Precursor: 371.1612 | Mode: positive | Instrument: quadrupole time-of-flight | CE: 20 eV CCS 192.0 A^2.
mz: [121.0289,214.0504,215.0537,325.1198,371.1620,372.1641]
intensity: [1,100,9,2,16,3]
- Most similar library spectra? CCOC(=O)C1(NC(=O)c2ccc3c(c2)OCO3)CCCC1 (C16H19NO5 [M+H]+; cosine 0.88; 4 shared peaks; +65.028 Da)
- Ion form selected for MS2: [M+H]+
- Neutral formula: C20H22N2O5
- Calculated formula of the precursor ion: C20H23N2O5+
- Assigned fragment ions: 214.0504 C12H8NO3+
- Determine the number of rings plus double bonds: 11
- Anyone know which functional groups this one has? ester, amide, benzene ring, piperidine, furan
- Proper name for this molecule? ethyl 1-[4-(furan-2-amido)benzoyl]piperidine-3-carboxylate
- Structure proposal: CCOC(=O)C1CCCN(C(=O)c2ccc(NC(=O)c3ccco3)cc2)C1
